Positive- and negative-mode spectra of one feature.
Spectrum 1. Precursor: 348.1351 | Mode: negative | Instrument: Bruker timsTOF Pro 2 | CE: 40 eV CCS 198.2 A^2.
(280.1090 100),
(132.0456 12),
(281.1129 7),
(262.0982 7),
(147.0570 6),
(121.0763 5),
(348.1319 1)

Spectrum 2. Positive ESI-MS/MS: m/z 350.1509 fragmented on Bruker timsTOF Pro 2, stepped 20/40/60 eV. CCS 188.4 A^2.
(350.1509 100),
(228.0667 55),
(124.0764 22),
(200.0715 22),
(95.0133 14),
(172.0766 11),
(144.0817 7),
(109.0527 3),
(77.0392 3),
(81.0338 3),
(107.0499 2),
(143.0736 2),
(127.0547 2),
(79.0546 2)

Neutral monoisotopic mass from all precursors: 349.1424 from 348.1351 as [M-H]-; 349.1436 from 350.1509 as [M+H]+.
What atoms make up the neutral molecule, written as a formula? C20H19N3O3
Assigned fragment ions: from the [M+H]+ precursor, 228.0667 C13H10NO3+, 200.0715 C12H10NO2+, 172.0766 C11H10NO+, 144.0817 C10H10N+, 95.0133 C5H3O2+
Report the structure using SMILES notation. CCc1cnccc1NC(=O)c1ccc(C)c(NC(=O)c2ccco2)c1
